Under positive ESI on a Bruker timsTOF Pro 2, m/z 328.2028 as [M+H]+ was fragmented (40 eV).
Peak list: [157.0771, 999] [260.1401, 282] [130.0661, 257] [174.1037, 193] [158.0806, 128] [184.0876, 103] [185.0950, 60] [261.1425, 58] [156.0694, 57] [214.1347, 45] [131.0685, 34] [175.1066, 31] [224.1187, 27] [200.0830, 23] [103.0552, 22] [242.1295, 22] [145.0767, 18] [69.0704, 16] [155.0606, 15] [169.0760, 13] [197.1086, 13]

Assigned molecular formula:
C19H25N3O2
For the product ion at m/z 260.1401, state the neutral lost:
C5H8
Predicted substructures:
amide; benzene ring; imidazole
Elucidated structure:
CCC(OC1CCCC1)C(=O)NCc1ccccc1-n1ccnc1
Proposed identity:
2-(cyclopentyloxy)-N-{[2-(1H-imidazol-1-yl)phenyl]methyl}butanamide
